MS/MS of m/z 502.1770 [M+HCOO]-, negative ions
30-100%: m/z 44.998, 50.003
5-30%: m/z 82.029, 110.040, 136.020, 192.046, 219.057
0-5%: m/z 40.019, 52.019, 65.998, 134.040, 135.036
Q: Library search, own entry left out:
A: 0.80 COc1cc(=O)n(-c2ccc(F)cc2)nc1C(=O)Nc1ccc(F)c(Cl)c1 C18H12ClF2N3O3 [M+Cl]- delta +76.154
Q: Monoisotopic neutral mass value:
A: 457.1802
Q: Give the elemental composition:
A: C27H24FN3O3
Q: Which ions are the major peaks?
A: 52.019 C3H2N-, 50.003 C3N-, 40.019 C2H2N-
Q: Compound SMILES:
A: c1c(OC)c(C(=O)NCCC(c2ccccc2)c2ccccc2)nn(-c2ccc(F)cc2)c1=O
Q: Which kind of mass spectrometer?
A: Orbitrap ID-X
Q: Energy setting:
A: NCE 60%
